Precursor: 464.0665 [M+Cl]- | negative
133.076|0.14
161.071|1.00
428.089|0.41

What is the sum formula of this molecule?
C18H18F3N3O4S
What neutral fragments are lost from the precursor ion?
ClH (hydrogen chloride) to 428.089
Number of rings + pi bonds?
10
Candidate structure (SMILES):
Cc1nn(CCNS(=O)(=O)c2ccc(OC(F)(F)F)cc2)c(C)c1-c1ccco1
Instrument:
Orbitrap ID-X
Collision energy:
NCE 15/20/60 merged
